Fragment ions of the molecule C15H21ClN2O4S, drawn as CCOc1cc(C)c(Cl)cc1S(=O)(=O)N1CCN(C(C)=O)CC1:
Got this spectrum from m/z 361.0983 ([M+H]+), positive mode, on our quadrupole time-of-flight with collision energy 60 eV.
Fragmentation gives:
mz=68.049 int=11 assignment=C4H6N+
mz=77.039 int=36 assignment=C6H5+
mz=85.076 int=100 assignment=C4H9N2+
mz=87.092 int=10 assignment=C4H11N2+
mz=97.011 int=45
mz=99.000 int=30
mz=112.008 int=44
mz=113.015 int=32 assignment=C6H6Cl+
mz=125.006 int=12
mz=126.013 int=12
mz=142.972 int=8 assignment=C6H4ClS+
mz=160.983 int=58 assignment=C6H6ClOS+
mz=188.977 int=17 assignment=C7H6ClO2S+
